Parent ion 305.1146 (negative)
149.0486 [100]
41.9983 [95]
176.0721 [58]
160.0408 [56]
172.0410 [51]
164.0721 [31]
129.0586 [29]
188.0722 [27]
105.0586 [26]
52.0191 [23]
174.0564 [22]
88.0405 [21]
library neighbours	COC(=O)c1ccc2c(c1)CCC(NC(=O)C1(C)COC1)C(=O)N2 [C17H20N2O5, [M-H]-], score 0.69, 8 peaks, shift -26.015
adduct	[M-H]-
formula	C15H18N2O5
groups	ester; amide; lactam; alcohol; methoxy; benzene ring
smiles	COC(=O)c1ccc2c(c1)CCC(NC(=O)C(C)O)C(=O)N2
instrument	Orbitrap ID-X
collision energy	NCE 60%
